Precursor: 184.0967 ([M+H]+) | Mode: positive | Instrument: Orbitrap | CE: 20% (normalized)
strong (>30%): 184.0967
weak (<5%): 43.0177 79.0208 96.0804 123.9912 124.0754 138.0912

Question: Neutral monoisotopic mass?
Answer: 183.0895
Question: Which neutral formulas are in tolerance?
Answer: C7H15F2NS (+0.5 ppm), C9H13NO3 (-0.7 ppm), C4H14ClN5O (+4.0 ppm)
Question: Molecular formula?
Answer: C9H13NO3
Question: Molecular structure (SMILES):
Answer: Cc1noc(C)c1C(C)(C)C(=O)O
